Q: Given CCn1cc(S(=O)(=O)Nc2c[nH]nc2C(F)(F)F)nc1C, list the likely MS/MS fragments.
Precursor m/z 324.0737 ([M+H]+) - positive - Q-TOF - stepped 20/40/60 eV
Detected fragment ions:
109.076 [13], 173.038 [100], 191.049 [6]
217.096 [5], 304.067 [16], 324.074 [50]
Ion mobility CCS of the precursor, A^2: 163.3
